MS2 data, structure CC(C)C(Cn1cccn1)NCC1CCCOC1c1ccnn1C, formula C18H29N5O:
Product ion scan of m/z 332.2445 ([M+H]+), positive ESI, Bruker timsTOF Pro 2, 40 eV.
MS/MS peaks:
95.061 547
98.097 999
137.072 146
137.108 177
165.103 568
166.135 502
167.120 637
179.119 281
CCS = 176.5
